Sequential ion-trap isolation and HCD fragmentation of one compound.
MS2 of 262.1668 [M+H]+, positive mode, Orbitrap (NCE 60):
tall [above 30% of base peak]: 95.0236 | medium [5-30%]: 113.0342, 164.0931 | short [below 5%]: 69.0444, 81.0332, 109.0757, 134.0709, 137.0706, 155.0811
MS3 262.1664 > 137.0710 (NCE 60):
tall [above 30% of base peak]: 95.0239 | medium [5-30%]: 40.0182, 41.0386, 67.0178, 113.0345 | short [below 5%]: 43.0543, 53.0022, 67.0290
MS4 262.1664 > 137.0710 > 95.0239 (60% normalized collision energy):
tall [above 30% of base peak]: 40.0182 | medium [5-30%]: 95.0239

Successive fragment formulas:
C13H20N5O+ -(C6H11N3)-> C7H9N2O+ -(C3H6)-> C4H3N2O+
Formula	C13H19N5O
Smiles	CCc1nn(C)cc1NC(=O)c1ccn(C(C)C)n1
